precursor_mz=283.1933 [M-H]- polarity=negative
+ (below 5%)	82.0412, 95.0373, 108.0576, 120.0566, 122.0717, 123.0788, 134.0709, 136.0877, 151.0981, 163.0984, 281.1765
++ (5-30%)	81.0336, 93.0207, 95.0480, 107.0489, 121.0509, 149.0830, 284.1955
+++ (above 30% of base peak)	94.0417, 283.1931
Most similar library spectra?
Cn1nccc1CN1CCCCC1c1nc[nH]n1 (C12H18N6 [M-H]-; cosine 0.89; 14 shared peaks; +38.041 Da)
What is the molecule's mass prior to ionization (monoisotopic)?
284.2001
Which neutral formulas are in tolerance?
C17H24N4 (+1.7 ppm), C14H25FN4O (-2.3 ppm), C7H22F2N10 (+3.1 ppm), C11H26F2N4O2 (-6.4 ppm), C16H28O4 (+6.4 ppm); 6 CHNOPSFCl formulas within 10 ppm
So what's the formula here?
C17H24N4
Identify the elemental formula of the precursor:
C17H23N4-
Sum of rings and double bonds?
8
Structure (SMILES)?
CC(C)c1ccc(CN2CCCCC2c2nc[nH]n2)cc1
Which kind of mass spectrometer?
Bruker timsTOF Pro 2
CE:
40 eV
Collision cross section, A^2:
180.4
